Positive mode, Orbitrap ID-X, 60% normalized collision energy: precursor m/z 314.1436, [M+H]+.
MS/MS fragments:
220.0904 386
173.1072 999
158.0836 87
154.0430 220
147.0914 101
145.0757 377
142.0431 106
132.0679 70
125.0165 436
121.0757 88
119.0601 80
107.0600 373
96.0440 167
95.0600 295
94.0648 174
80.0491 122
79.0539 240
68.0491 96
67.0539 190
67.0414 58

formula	C16H19N5S
name	2-[1-(5-cyclopropyl-1,3,4-thiadiazol-2-yl)-octahydropyrrolo[2,3-c]pyrrol-5-yl]pyridine
smiles	c1ccc(N2CC3CCN(c4nnc(C5CC5)s4)C3C2)nc1
